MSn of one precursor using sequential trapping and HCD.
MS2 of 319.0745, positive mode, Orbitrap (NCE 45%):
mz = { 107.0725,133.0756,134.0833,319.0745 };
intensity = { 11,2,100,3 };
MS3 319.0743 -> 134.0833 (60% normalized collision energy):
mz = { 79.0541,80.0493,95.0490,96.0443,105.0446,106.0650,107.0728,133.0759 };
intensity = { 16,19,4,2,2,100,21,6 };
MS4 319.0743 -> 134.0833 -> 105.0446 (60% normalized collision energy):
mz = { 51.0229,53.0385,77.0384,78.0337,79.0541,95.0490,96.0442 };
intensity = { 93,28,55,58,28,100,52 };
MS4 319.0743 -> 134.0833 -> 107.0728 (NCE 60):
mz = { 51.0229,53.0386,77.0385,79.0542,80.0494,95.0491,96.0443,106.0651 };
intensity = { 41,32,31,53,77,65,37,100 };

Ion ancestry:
C15H15N2O4S+ -(C7H5O4S)-> C8H10N2+ -(C2H5)-> C6H5N2+
C15H15N2O4S+ -(C7H5O4S)-> C8H10N2+ -(CHN)-> C7H9N+
1. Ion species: [M+H]+
2. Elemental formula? C15H14N2O4S
3. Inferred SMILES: O=S(=O)(Nc1cnc2c(c1)CCC2)c1cccc2c1OCO2
